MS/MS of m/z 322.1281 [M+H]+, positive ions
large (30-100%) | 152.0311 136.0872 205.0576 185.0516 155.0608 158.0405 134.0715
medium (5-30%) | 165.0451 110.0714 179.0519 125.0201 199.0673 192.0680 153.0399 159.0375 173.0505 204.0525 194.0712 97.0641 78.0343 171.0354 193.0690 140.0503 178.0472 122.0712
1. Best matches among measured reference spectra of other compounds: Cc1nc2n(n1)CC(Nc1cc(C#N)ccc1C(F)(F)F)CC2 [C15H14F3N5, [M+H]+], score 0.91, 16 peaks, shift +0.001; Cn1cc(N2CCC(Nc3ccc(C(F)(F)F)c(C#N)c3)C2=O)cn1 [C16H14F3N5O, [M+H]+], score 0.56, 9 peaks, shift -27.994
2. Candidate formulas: C15H14F3N5 (+2.2 ppm), C7H18F3N7O2S (+4.2 ppm), C20H19NOS (+6.5 ppm), C8H19F3N5O3P (+9.5 ppm); 45 CHNOPSFCl formulas within 10 ppm
3. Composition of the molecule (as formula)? C15H14F3N5
4. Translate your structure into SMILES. Cc1nc2n(n1)CC(Nc1ccc(C(F)(F)F)c(C#N)c1)CC2
5. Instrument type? Bruker timsTOF Pro 2
6. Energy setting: 60 eV
7. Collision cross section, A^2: 173.1
